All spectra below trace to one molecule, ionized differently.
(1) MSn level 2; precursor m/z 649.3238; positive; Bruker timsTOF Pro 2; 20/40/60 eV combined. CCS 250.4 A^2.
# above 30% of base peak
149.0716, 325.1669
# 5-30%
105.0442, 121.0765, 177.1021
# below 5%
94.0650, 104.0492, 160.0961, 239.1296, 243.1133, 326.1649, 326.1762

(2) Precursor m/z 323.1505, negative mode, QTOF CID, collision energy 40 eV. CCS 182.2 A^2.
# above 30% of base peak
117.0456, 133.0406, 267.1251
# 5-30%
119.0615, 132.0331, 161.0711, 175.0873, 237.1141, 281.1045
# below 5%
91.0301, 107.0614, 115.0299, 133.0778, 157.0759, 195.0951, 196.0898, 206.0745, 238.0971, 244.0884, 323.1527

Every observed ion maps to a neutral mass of 324.1583 from 649.3238 as [2M+H]+; 324.1578 from 323.1505 as [M-H]-.
1. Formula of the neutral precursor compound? C18H20N4O2
2. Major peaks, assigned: from the [M-H]- precursor, 267.1251 C15H15N4O-, 237.1141 C14H13N4-, 133.0406 C7H5N2O-, 119.0615 C7H7N2-, 117.0456 C7H5N2-
3. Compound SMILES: CC1CN(C(=O)C2CC2c2cnn(C)c2)c2ccccc2NC1=O
